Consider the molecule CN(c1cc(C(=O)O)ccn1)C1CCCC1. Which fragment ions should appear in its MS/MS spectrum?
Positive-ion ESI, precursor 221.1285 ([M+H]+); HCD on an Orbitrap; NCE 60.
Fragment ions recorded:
153.0658 (100, C7H9N2O2+), 138.0423 (42, C6H6N2O2+), 69.0696 (36, C5H9+), 80.0492 (25, C5H6N+), 151.0501 (23, C7H7N2O2+), 41.0384 (21, C3H5+), 107.0602 (20, C6H7N2+), 109.0758 (15, C6H9N2+)
